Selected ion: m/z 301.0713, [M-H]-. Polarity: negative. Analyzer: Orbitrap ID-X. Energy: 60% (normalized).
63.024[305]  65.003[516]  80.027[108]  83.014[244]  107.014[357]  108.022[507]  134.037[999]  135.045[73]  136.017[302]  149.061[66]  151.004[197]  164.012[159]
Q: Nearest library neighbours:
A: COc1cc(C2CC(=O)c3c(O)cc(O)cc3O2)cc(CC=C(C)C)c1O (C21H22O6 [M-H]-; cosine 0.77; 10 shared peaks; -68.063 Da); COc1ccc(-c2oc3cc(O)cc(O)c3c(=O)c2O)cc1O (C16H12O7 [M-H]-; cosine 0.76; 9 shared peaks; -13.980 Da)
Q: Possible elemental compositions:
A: C14H16F2O3S (-0.8 ppm), C16H14O6 (-1.5 ppm), C10H23O4PS2 (+3.4 ppm), C9H20ClN2O5P (-4.2 ppm); 29 CHNOPSFCl formulas within 5 ppm
Q: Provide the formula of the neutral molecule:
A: C16H14O6
Q: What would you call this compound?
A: Homoeriodictyol
Q: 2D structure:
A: COc1cc(C2CC(=O)c3c(O)cc(O)cc3O2)ccc1O
Q: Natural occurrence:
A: Eriodictyon californicum, Viscum angulatum and 9 more
